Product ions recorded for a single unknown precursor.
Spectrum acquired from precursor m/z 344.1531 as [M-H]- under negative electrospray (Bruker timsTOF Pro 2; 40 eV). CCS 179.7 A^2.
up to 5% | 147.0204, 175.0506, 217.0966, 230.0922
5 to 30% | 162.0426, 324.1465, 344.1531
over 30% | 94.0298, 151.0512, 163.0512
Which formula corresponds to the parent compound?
C17H20FN5O2
Output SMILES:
CN(CC1CC(F)CN1Cc1cncnc1)C(=O)c1cncc(O)c1
